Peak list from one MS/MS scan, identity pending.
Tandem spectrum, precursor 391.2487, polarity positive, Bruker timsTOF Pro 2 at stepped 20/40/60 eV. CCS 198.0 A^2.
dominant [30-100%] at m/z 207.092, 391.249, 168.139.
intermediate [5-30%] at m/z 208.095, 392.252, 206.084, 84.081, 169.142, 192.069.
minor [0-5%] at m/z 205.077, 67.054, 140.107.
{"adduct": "[M+H]+", "formula": "C24H30N4O", "smiles": "OC1CCCC1N1CCC(NCc2ccc(-n3cnc4ccccc43)cc2)CC1"}
